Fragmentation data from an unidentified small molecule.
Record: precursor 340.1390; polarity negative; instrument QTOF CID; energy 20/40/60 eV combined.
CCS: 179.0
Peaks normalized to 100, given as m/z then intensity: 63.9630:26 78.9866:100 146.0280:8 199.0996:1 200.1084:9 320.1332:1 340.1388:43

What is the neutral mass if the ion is [M-H]-? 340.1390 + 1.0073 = 341.1463 Da.
Of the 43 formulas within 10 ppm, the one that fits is C17H24FNO3S (+0.5 ppm, RDBE 6).
MS2 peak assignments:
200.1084 C13H14NO-, loss of C4H9FO2S
146.0280 C5H8NO2S-, loss of C12H15FO
78.9866 CH3O2S-, loss of C16H20FNO
63.9630 O2S-, loss of C17H23FNO
Solution: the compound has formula C17H24FNO3S and SMILES CC(CS(C)(=O)=O)C(=O)NC(c1ccccc1F)C1CCCC1.
